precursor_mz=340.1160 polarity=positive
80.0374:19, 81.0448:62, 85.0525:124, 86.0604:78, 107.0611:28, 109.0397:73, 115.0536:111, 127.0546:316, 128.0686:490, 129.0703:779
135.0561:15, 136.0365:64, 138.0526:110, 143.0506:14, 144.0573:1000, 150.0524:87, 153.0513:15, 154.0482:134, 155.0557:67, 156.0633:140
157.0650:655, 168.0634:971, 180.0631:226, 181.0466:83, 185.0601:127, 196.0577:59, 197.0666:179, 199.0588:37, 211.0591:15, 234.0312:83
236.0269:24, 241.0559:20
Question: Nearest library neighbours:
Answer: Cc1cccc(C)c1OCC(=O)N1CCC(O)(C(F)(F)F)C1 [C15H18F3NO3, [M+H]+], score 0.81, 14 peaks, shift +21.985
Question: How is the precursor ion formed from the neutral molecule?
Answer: [M+H]+
Question: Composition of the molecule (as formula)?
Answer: C17H16F3NO3
Question: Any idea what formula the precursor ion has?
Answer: C17H17F3NO3+
Question: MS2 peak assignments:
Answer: 168.0634 C6H9F3NO+; 157.0650 C11H9O+; 144.0573 C10H8O+; 129.0703 C10H9+; 128.0686 C4H9F3N+
Question: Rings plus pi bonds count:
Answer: 9
Question: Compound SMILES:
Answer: O=C(COc1ccc2ccccc2c1)N1CCC(O)(C(F)(F)F)C1
Question: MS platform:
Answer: Bruker timsTOF Pro 2
Question: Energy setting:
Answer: 40 eV
Question: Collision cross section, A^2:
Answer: 179.1
